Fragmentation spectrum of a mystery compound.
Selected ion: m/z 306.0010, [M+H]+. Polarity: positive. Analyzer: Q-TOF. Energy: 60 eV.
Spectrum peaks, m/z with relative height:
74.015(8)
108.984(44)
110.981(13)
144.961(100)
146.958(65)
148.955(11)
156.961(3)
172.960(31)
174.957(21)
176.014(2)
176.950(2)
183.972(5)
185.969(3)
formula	C11H7Cl2F2N3O
smiles	Clc1cc(Cl)cc(C(=O)Nc2cnn(C(F)F)c2)c1
